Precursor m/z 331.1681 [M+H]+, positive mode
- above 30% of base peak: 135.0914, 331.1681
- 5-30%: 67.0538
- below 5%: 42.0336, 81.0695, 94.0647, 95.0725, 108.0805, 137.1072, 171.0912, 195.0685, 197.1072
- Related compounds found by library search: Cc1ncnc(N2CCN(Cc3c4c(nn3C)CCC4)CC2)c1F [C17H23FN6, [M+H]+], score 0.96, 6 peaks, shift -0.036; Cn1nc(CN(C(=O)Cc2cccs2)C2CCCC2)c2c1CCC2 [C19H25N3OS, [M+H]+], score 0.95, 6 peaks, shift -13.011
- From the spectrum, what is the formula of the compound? C18H23ClN4
- Which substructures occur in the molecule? tertiary amine, aniline nitrogen, benzene ring, piperazine, pyrazole, aryl chloride
- Resolved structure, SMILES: Cn1nc2c(c1CN1CCN(c3ccccc3Cl)CC1)CCC2
- Which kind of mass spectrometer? Orbitrap ID-X
- Energy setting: stepped or merged NCE 20/30/60
